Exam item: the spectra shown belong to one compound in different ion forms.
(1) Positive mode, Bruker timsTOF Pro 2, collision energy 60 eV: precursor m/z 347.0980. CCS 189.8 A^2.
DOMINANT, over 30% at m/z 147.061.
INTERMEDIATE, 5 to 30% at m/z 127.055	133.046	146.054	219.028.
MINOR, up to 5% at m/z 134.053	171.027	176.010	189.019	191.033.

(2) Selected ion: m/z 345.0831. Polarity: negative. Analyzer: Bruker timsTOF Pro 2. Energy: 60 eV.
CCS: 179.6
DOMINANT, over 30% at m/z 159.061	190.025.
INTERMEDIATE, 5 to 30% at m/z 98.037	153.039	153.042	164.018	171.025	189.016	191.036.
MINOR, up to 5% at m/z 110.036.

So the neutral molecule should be 346.0907 from 347.0980 as [M+H]+; 346.0904 from 345.0831 as [M-H]-.
MolecularFormula: C16H15FN4O2S
Main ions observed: from the [M-H]- precursor, 190.025 C11H7FS-, 164.018 C8H6NOS-, 153.042 C5H5N4O2-, 110.036 C4H4N3O-
What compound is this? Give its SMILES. Cc1sc(C(=O)NCCc2n[nH]c(=O)[nH]2)cc1-c1ccc(F)cc1
